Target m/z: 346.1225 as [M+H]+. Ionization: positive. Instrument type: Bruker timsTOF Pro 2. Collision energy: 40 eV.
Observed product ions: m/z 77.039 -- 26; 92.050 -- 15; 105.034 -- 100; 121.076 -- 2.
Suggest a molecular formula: C17H19N3O3S
Putative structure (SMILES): c1cccc(C(=O)N2CC(S(=O)(=O)N(C)Cc3cccnc3)C2)c1
What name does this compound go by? 1-benzoyl-N-methyl-N-[(pyridin-3-yl)methyl]azetidine-3-sulfonamide
